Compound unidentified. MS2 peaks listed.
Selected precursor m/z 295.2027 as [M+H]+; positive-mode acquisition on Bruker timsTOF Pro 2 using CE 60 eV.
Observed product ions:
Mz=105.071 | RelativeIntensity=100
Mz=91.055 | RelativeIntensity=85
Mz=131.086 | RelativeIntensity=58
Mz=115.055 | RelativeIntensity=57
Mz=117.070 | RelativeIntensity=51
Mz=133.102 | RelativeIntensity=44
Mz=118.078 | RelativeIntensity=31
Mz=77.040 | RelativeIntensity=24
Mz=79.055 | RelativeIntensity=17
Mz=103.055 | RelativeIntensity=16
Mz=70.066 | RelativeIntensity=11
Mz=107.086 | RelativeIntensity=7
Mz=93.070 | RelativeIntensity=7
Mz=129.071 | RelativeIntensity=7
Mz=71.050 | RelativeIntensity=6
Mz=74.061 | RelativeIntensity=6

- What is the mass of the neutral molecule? 294.1943
- Deduce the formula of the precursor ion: C16H27N2O3+
- Which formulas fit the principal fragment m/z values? 131.086 C10H11+; 117.070 C9H9+; 115.055 C9H7+; 105.071 C8H9+; 91.055 C7H7+
- What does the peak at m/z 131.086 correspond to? C10H11+
- Class-specific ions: 91.055 = benzyl/tropylium; 77.040 = phenyl
- Empirical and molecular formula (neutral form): C16H26N2O3
- Which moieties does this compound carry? alcohol, methoxy, urea, benzene ring
- Identify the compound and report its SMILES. COCCC(CO)NC(=O)NC(C)c1c(C)cccc1C
